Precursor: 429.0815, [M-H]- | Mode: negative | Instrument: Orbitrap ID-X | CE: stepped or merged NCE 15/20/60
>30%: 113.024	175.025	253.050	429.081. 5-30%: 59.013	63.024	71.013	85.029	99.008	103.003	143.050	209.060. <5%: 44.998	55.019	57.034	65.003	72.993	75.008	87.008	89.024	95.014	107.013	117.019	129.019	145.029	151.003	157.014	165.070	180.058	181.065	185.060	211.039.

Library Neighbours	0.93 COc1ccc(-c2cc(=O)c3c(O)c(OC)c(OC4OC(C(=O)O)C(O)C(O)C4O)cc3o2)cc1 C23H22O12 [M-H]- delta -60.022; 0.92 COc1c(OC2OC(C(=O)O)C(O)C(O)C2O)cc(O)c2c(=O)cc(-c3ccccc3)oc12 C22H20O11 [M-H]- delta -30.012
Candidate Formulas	C21H18O10 (-2.8 ppm), C13H19FN2O13 (+3.9 ppm), C13H24ClF4N2O3PS (+4.2 ppm), C18H13ClF2N8O (+4.4 ppm); 162 CHNOPSFCl formulas within 5 ppm
Formula	C21H18O10
Precursor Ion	C21H17O10-
Fragments	253.050 C15H9O4-, 175.025 C6H7O6-, 113.024 C5H5O3-, 85.029 C4H5O2-, 59.013 C2H3O2-
Diagnostic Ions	175.025 = glucuronate minus water, 113.024 = hexuronic-acid or hexose ring fragment, 59.013 = acetate or sugar cross-ring ion
Class	Phenylpropanoids and polyketides > Flavonoids > Flavonoid glycosides
Np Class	Shikimates and Phenylpropanoids / Flavonoids / Flavones
Smiles	O=C(O)C1OC(Oc2cc(O)c3c(=O)cc(-c4ccccc4)oc3c2)C(O)C(O)C1O
Name	Chrysin 7-glucuronide
Main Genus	Scutellaria
